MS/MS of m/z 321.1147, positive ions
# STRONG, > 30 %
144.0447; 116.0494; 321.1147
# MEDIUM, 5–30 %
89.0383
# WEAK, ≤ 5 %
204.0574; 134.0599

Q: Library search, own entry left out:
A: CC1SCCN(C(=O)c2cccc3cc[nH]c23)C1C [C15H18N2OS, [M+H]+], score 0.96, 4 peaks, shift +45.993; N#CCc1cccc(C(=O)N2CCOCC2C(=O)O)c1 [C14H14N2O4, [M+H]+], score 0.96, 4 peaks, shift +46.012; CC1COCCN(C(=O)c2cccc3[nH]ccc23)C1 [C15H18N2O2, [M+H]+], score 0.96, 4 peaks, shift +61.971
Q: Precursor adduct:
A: [M+H]+
Q: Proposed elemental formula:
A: C18H13FN4O
Q: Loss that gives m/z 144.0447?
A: C9H8FN3
Q: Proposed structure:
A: Cc1c(C#N)cccc1C(=O)Nc1cn[nH]c1-c1ccccc1F
Q: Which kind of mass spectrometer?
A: Orbitrap ID-X
Q: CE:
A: NCE 20/45/60 merged
